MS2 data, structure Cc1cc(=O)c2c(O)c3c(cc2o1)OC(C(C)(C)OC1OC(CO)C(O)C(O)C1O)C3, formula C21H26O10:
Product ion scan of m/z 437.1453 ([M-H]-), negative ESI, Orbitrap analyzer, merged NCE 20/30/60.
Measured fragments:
437.1437 34 C21H25O10-
275.0913 30 C15H15O5-
257.0808 100 C15H13O4-
239.0703 13 C15H11O3-
217.0497 12 C12H9O4-
161.0453 8 C6H9O5-
129.0706 8 C10H9-
119.0347 9 C4H7O4-
113.0241 12 C5H5O3-
101.0241 22 C4H5O3-
89.0240 20 C3H5O3-
85.0291 9 C4H5O2-
83.0135 5 C4H3O2-
73.0291 5 C3H5O2-
71.0134 26 C3H3O2-
59.0135 56 C2H3O2-
